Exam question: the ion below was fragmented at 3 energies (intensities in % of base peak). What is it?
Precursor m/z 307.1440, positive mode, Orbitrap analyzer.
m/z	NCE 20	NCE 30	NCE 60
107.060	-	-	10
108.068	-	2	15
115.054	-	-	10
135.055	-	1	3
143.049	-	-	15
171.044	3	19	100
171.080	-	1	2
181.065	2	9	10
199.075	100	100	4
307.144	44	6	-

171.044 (C11H7O2+) becomes the base peak at high energy, while 199.075 (C13H11O2+) holds that role at low energy.
Adduct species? [M+H]+. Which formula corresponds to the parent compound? C19H18N2O2. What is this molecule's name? 2-ethoxy-N-(3-pyridinylmethyl)-1-naphthamide. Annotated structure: CCOc1ccc2ccccc2c1C(=O)NCc1cccnc1.
